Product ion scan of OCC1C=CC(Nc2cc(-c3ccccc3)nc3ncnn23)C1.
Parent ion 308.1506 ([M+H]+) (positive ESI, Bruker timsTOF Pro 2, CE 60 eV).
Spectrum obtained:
+++ [above 30% of base peak]: 77.039 [C6H5+], 128.050, 171.067 [C9H7N4+] | ++ [5-30%]: 79.055 [C6H7+], 101.039, 103.042, 116.050, 143.061, 170.072, 212.094 [C11H10N5+] | + [below 5%]: 85.052, 110.046, 134.047 [C5H4N5+], 195.067 [C11H7N4+]
Collision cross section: 176.0
